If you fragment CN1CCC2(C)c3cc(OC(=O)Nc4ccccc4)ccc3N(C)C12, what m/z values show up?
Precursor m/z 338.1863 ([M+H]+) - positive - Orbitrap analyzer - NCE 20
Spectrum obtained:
162.0914; 1.00 C10H12NO+ | 176.1073; 0.12 C11H14NO+ | 188.1073; 0.02 C12H14NO+ | 281.1288; 0.78 C17H17N2O2+ | 295.1446; 0.07 C18H19N2O2+
